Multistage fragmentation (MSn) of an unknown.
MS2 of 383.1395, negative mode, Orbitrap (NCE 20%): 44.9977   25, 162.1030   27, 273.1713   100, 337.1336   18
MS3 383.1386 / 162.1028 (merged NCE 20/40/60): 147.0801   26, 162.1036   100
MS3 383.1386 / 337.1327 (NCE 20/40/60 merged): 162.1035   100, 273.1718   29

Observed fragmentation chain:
C16H23N4O5S-, minus C7H11NO5S gives C9H12N3-
C16H23N4O5S-, minus CH2O2 gives C15H21N4O3S-
adduct	[M+HCOO]-
formula	C15H22N4O3S
smiles	Cc1cc2c(cc1NC(=O)NC1CCCC1)N(C)S(=O)(=O)N2C
